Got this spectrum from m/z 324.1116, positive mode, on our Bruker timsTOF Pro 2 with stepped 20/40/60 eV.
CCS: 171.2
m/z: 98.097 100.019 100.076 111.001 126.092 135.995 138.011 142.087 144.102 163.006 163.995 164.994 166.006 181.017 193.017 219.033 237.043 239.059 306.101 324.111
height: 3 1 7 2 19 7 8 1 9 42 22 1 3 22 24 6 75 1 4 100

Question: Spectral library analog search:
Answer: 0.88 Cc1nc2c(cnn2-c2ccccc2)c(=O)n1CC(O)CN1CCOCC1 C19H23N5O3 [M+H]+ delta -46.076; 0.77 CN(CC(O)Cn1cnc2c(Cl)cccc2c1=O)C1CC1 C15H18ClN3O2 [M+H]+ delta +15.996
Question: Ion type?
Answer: [M+H]+
Question: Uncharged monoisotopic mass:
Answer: 323.1037
Question: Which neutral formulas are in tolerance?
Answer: C10H15F2N5O5 (+0.6 ppm), C15H18ClN3O3 (+2.0 ppm), C11H19F2N5S2 (-2.1 ppm), C13H17N5O3S (-2.7 ppm), C8H20F3N5OS2 (-5.6 ppm); 56 CHNOPSFCl formulas within 10 ppm
Question: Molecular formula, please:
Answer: C15H18ClN3O3
Question: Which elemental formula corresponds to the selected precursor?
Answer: C15H19ClN3O3+
Question: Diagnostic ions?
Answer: 100.076 = methylene-morpholinium
Question: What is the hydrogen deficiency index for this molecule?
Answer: 8
Question: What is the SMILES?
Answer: O=c1c2cc(Cl)ccc2ncn1CC(O)CN1CCOCC1
